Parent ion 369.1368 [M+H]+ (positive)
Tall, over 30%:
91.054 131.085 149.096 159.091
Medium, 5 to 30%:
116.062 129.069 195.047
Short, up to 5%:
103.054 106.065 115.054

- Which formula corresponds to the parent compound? C19H20N4O2S
- SMILES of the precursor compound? O=S(=O)(Nc1ccc(Cn2cncn2)cc1)c1ccc2c(c1)CCCC2
- Give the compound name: N-{4-[(1H-1,2,4-TRIAZOL-1-YL)METHYL]PHENYL}-5,6,7,8-TETRAHYDRONAPHTHALENE-2-SULFONAMIDE
- MS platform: Orbitrap ID-X
- Energy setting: NCE 60
